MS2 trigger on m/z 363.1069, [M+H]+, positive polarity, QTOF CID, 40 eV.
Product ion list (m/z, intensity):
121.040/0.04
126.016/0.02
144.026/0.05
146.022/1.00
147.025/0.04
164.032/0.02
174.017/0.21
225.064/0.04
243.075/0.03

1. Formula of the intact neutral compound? C17H13F3N4O2
2. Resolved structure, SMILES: O(c1ccc(C#N)cn1)C1CCN(C(=O)c2cccc(C(F)(F)F)n2)C1
3. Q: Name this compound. 6-({1-[6-(trifluoromethyl)pyridine-2-carbonyl]pyrrolidin-3-yl}oxy)pyridine-3-carbonitrile
